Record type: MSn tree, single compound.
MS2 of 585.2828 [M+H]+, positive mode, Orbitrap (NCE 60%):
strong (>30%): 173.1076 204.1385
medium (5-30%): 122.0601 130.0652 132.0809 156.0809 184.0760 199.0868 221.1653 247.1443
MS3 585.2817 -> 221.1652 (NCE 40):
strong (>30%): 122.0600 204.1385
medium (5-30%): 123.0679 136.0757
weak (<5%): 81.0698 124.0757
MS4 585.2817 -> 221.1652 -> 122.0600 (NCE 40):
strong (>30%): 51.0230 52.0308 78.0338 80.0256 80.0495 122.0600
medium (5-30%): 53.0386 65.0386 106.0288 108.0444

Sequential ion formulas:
C32H37N6O5+ -(C19H16N4O4)-> C13H21N2O+ -(C6H13N)-> C7H8NO+
formula	C32H36N6O5
smiles	COc1ccc(C2(CNC(=O)C(C)(Cc3c[nH]c4ccccc34)NC(=O)Nc3ccc([N+](=O)[O-])cc3)CCCCC2)nc1
